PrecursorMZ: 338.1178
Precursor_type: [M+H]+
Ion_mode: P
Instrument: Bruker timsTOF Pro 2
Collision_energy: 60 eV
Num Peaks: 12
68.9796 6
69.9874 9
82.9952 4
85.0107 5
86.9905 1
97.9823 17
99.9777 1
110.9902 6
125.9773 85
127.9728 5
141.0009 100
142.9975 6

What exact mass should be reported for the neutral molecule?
337.1096
Q: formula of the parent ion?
C15H20N3O4S+
What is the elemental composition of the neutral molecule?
C15H19N3O4S
How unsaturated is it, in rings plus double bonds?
8
Substructure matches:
amide, methoxy, morpholine, thiophene
Molecular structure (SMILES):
COc1ccsc1C(=O)N1CCOCC1c1nnc(C(C)C)o1
